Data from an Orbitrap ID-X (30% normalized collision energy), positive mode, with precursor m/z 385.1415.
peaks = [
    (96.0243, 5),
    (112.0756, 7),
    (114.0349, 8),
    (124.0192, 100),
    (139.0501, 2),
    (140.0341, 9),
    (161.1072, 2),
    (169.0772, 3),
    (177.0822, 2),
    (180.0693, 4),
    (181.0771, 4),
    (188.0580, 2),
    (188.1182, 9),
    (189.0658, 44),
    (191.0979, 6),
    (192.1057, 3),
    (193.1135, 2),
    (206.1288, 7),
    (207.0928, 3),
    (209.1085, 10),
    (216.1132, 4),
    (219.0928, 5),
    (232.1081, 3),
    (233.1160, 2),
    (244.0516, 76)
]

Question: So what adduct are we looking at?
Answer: [M+H]+
Question: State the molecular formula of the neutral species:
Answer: C18H17FN6O3
Question: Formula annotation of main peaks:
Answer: 181.0771 C9H10FN2O+, 180.0693 C9H9FN2O+, 124.0192 C6H3FNO+, 96.0243 C5H3FN+
Question: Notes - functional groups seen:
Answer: carboxylic acid; amide; pyridine; aryl fluoride
Question: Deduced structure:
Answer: C(C)N(CCc1cn(-c2cncc(C(=O)O)c2)nn1)C(=O)c1cncc(F)c1
